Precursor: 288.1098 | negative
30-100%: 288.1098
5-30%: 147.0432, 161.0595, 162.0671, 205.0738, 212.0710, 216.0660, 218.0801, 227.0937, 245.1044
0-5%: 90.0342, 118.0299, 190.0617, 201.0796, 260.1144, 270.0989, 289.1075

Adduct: [M-H]-
Neutral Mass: 289.1175
Formula: C13H15N5O3
Fragments: 260.1144 C12H14N5O2-, 245.1044 C12H13N4O2-, 227.0937 C12H11N4O-, 205.0738 C9H9N4O2-, 162.0671 C8H8N3O-
Smiles: C1C(=O)NCCN1C(=O)c1cc(C)nc2c1c(=O)[nH]n2C
Name: 4-{1,6-dimethyl-3-oxo-1H,2H,3H-pyrazolo[3,4-b]pyridine-4-carbonyl}piperazin-2-one
Instrument: Bruker timsTOF Pro 2
Collision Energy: stepped 20/40/60 eV
Ccs: 180.4
